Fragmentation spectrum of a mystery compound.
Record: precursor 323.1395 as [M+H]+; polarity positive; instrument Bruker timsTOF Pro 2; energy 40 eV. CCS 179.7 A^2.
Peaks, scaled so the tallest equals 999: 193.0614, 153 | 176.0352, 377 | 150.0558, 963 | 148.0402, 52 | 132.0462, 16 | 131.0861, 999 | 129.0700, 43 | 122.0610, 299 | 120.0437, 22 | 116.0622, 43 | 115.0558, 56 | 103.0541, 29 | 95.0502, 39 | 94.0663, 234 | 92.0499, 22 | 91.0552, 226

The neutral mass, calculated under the [M+H]+ assumption, is 323.1395 - 1.0073 = 322.1322 Da.
At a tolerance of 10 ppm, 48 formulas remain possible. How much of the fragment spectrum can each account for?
C12H18N8OS -0.6 ppm, 100%
C19H18N2O3 +1.5 ppm, 100%
C16H19FN2O4 -2.1 ppm, 100%
Parsimony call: C19H18N2O3 (+1.5 ppm, RDBE 12) beats C12H18N8OS, which covers the fragments equally but needs more heteroatom kinds.
Fragment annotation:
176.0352 C9H6NO3+, loss of C10H13N
150.0558 C8H8NO2+, loss of C11H11NO
131.0861 C10H11+, loss of C9H8N2O3
122.0610 C7H8NO+, loss of C12H11NO2
94.0663 C6H8N+, loss of C13H11NO3
Possible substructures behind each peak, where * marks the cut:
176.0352 *C(=O)c1ccc2c(c1)NC(=O)CO2
150.0558 *c1ccc2c(c1)NC(=O)CO2
131.0861 *C1(C)Cc2ccccc2C1
Compound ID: N-(2-methyl-2,3-dihydro-1H-inden-2-yl)-3-oxo-3,4-dihydro-2H-1,4-benzoxazine-6-carboxamide; molecular formula C19H18N2O3; SMILES CC1(NC(=O)c2ccc3c(c2)NC(=O)CO3)Cc2ccccc2C1
